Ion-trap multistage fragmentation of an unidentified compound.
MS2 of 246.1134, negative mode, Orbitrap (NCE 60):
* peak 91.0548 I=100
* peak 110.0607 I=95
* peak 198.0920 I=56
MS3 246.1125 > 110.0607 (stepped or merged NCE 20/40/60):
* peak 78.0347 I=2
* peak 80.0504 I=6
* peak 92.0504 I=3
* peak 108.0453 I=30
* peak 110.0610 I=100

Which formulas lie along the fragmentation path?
C14H16NO3- -(C8H8O2)-> C6H8NO-
{"adduct": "[M-H]-", "formula": "C14H17NO3", "smiles": "Cc1ccccc1C(=O)N1CCCCC1C(=O)O", "name": "1-(2-METHYLBENZOYL)PIPERIDINE-2-CARBOXYLIC ACID"}
